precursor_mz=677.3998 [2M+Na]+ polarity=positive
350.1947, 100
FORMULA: C18H25N5O
PRECURSOR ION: C36H50N10NaO2+
INSTRUMENT: Bruker timsTOF Pro 2
COLLISION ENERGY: 40 eV
CCS: 263.6
